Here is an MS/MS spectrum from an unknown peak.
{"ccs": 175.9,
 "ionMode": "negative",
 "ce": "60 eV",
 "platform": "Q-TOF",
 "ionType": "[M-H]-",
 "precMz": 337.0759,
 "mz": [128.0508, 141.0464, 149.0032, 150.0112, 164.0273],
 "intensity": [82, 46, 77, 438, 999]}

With [M-H]- as the ion type, we get M = 337.0759 + 1.0073 = 338.0832.
Elemental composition C16H16ClFN2O3 (-0.5 ppm, RDBE 9), picked from 104 formulas within 10 ppm.
Interpretation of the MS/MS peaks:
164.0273 C9H7ClN-, loss of C7H8FNO3
150.0112 C8H5ClN-, loss of C8H10FNO3
128.0508 C9H6N-, loss of C7H9ClFNO3
Product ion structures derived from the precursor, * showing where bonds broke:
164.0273 *c1c(Cl)c2ccccc2n1C
150.0112 *c1c(Cl)c2ccccc2n1*
128.0508 *c1c(*)n(C)c2ccccc12
The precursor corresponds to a C16H16ClFN2O3 species with structure Cn1c(C(=O)N2CCC(CF)(C(=O)O)C2)c(Cl)c2ccccc21.
